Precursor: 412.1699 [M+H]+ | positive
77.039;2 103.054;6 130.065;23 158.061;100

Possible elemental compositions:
C18H28ClF2NO5 (+0.5 ppm), C16H30ClF4NO2S (+1.1 ppm), C22H25N3O3S (+2.3 ppm), C21H24F3NO4 (-7.6 ppm); 128 CHNOPSFCl formulas within 10 ppm
Anyone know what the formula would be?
C22H25N3O3S
Neutral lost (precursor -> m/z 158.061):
C12H18N2O2S
What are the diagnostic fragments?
130.065 = indolylmethyl (quinolinium), 77.039 = phenyl
Resolved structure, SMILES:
Cc1ccc(S(=O)(=O)N2CCCN(C(=O)c3cn(C)c4ccccc34)CC2)cc1
MS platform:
Bruker timsTOF Pro 2
CE:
60 eV
CCS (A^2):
197.0
